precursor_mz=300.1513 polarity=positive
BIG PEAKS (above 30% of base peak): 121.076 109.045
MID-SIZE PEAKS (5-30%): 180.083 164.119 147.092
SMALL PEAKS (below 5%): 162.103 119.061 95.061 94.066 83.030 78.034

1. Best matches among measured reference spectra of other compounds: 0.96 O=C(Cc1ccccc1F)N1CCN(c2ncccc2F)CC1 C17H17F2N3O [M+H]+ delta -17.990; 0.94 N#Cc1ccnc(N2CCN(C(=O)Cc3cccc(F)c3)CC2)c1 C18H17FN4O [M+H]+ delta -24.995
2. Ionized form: [M+H]+
3. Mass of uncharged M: 299.1434
4. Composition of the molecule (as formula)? C17H18FN3O
5. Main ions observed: 147.092 C9H11N2+, 121.076 C7H9N2+, 109.045 C7H6F+
6. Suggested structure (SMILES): O=C(Cc1cccc(F)c1)N1CCN(c2ccccn2)CC1
7. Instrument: Bruker timsTOF Pro 2
8. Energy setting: 40 eV
9. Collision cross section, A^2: 160.5
